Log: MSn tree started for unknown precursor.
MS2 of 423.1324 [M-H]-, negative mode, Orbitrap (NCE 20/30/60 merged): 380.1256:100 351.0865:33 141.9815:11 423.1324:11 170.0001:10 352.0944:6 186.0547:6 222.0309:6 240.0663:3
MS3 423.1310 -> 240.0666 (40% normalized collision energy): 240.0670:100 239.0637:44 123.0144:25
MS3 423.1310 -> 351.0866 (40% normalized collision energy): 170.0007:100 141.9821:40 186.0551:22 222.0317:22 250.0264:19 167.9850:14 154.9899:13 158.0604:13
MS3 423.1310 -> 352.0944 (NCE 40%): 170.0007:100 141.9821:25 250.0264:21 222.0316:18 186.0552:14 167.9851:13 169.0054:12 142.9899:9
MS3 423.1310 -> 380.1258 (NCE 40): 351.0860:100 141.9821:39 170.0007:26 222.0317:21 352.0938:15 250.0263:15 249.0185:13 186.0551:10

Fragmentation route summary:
C20H24ClN2O6- -(C6H14ClNO3)-> C14H10NO3-
C20H24ClN2O6- -(C3H5NO)-> C17H19ClNO5-
C20H24ClN2O6- -(CHNO)-> C19H23ClNO5-
{"formula": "C20H25ClN2O6", "smiles": "CCOc1cc(C2NC(=O)N(C)C(C)=C2C(=O)OCC2CCCO2)cc(Cl)c1O"}
